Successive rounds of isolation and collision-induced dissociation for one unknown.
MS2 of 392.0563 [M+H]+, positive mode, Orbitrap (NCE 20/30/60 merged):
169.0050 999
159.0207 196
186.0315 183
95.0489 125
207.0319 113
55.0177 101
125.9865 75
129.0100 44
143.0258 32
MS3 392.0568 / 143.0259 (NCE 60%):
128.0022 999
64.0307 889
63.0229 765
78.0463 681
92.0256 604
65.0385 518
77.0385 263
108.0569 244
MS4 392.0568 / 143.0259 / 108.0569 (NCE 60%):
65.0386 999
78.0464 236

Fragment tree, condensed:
C18H16Cl2N3O3+, minus C11H8ClN3O2 gives C7H8ClO+, minus Cl gives C7H8O+
FORMULA: C18H15Cl2N3O3
SMILES: COc1cc(C(=O)NCCc2nc(-c3cccc(Cl)c3)no2)ccc1Cl
NAME: 4-chloro-N-{2-[3-(3-chlorophenyl)-1,2,4-oxadiazol-5-yl]ethyl}-3-methoxybenzamide
